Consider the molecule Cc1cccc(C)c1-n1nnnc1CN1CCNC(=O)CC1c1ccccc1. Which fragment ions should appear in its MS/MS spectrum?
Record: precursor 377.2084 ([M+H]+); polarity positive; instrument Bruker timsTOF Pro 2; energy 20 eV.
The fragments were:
intense (above 30% of base peak): [131.0497 [C9H7O+],174.0919 [C11H12NO+],203.1185 [C12H15N2O+]]
moderate (5-30%): [99.0561 [C4H7N2O+]]
faint (below 5%): [159.0926 [C10H11N2+],161.1081 [C10H13N2+],185.1082 [C12H13N2+],235.1236,273.1465 [C13H17N6O+],377.2087 [C21H25N6O+]]
